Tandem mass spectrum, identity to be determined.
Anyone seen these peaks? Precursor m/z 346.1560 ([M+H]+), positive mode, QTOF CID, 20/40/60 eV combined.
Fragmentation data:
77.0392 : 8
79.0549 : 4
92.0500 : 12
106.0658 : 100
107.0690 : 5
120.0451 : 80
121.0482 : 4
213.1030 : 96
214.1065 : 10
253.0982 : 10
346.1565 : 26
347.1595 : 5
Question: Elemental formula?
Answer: C21H19N3O2
Question: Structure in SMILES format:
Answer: O=C(CNc1ccccc1)Nc1ccc(C(=O)Nc2ccccc2)cc1
